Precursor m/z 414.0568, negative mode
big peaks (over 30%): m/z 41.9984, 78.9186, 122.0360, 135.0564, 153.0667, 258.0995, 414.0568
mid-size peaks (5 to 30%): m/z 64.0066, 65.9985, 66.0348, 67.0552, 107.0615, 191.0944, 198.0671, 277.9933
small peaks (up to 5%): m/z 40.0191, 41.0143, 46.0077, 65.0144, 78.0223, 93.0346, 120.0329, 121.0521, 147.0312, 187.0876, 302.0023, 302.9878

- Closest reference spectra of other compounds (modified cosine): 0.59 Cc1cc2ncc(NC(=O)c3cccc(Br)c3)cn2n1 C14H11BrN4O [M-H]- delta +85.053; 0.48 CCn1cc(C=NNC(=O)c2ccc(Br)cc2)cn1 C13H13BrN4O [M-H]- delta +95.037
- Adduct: [M-H]-
- Formula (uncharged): C18H18BrN5O2
- Which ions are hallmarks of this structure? 78.9186 = bromide, 41.9984 = cyanate
- SMILES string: CCCc1cc(=O)nc(-n2nc(C)cc2NC(=O)c2ccccc2Br)[nH]1
- Which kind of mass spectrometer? Orbitrap ID-X, MSn scans merged into one pseudo-MS2
- Energy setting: NCE 20/40/45/60 merged
